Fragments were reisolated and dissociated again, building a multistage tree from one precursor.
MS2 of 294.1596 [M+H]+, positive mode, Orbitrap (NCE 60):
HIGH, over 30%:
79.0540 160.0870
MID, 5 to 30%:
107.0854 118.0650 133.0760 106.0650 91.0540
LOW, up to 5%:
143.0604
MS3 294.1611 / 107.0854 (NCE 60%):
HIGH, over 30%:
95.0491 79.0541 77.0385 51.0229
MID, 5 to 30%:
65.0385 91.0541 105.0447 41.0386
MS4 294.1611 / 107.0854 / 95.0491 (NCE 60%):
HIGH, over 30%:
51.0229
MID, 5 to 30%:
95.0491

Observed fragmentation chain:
C18H20N3O+, minus C10H9N3O gives C8H11+
{"formula": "C18H19N3O", "smiles": "O=C(Nc1[nH]ncc1-c1ccccc1)C1CC2C=CC1CC2", "name": "rac-(1R,2R,4R)-N-(4-phenyl-1H-pyrazol-5-yl)bicyclo[2.2.2]oct-5-ene-2-carboxamide"}
